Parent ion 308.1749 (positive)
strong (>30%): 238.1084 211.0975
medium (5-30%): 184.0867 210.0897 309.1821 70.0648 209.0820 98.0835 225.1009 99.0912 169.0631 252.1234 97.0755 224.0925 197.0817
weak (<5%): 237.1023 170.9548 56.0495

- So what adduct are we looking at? [M]+
- Chemical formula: C17H20N6
- Structure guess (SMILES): CN1CCN(c2cc3c(nn2)N2CCN3c3ccccc32)CC1
- Which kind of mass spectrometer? Orbitrap ID-X
- Energy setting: NCE 45%
